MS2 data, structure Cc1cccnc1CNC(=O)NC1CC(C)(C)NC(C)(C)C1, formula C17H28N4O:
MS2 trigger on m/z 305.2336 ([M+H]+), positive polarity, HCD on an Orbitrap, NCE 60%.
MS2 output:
Tall, >30%: 58.0649, 106.0648, 124.0753
Medium, 5-30%: 79.0539, 81.0695, 110.0596, 123.0913, 149.0706
